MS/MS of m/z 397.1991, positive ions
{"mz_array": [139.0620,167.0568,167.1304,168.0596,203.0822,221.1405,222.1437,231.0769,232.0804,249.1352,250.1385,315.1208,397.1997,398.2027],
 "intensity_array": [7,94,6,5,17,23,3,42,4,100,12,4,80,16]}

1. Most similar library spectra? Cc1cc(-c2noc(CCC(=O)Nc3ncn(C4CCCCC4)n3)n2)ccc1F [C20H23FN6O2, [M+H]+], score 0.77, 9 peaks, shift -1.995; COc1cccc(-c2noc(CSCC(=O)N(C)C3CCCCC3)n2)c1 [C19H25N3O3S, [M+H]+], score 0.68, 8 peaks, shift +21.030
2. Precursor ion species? [M+H]+
3. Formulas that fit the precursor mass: C20H24N6O3 (+2.1 ppm), C22H33FOS2 (-9.7 ppm), C19H31ClF2O4 (+9.9 ppm); 86 CHNOPSFCl formulas within 10 ppm
4. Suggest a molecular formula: C20H24N6O3
5. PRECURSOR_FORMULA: C20H25N6O3+
6. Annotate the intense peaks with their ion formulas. 231.0769 C12H11N2O3+, 221.1405 C11H17N4O+, 203.0822 C11H11N2O2+, 167.1304 C8H15N4+, 139.0620 C5H7N4O+
7. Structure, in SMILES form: c1(OC)ccc(-c2noc(CCC(=O)Nc3ncn(C4CCCCC4)n3)n2)cc1
8. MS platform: Bruker timsTOF Pro 2
9. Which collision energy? 20 eV
10. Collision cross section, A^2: 198.3
